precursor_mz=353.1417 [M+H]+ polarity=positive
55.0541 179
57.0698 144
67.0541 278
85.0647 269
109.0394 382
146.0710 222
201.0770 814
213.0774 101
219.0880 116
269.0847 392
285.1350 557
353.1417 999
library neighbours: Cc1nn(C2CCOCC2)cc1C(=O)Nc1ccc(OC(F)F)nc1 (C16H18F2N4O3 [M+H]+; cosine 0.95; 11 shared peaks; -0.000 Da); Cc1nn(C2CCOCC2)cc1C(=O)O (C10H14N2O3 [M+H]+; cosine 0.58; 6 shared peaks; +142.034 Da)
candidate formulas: C12H17FN10S (+0.5 ppm), C16H18F2N4O3 (-0.8 ppm), C11H18F6N4O2 (+2.9 ppm), C11H16N10O4 (-3.3 ppm), C11H21FN6O4S (+4.3 ppm); 42 CHNOPSFCl formulas within 5 ppm
formula: C16H18F2N4O3
precursor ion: C16H19F2N4O3+
fragments: 285.1350 C15H17N4O2+; 269.0847 C11H11F2N4O2+; 201.0770 C10H9N4O+; 109.0394 C5H5N2O+; 67.0541 C5H7+
groups: amide; pyridine; pyrazole
smiles: Cc1c(C(=O)Nc2ccc(OC(F)F)nc2)cnn1C1CCOCC1
instrument: Orbitrap ID-X
collision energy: merged NCE 20/30/60
